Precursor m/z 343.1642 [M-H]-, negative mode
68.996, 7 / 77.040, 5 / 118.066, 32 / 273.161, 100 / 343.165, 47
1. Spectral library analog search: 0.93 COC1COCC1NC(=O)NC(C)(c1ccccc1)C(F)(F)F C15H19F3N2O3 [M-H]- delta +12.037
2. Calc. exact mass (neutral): 344.1712
3. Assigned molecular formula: C17H23F3N2O2
4. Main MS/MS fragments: 273.161 C16H21N2O2-; 118.066 C8H8N-; 77.040 C6H5-; 68.996 CF3-
5. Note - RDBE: 6
6. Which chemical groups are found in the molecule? alcohol, urea, benzene ring, trifluoromethyl
7. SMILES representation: c1ccccc1C(C)(NC(=O)NC1CCC(CO)CC1)C(F)(F)F
8. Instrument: Bruker timsTOF Pro 2
9. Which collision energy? 20/40/60 eV combined
10. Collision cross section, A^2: 183.2
